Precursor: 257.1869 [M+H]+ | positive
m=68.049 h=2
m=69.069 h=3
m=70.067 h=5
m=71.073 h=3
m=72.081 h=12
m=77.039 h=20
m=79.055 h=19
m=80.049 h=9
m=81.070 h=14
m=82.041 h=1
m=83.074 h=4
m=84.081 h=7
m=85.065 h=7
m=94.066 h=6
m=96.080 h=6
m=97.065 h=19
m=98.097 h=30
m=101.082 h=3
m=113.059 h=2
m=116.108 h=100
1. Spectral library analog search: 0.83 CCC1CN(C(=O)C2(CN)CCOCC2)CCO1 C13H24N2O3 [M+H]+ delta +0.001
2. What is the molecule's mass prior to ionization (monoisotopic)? 256.1787
3. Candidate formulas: C13H24N2O3 (+3.6 ppm), C11H21FN6 (-6.0 ppm), C13H24F4 (-7.0 ppm)
4. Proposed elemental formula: C13H24N2O3
5. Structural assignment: CC1(C)CN(C(=O)C2(CN)CCOCC2)CCO1
6. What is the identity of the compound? 1-[4-(2,2-dimethylmorpholine-4-carbonyl)oxan-4-yl]methanamine
7. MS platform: Bruker timsTOF Pro 2
8. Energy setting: 60 eV
9. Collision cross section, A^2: 161.4
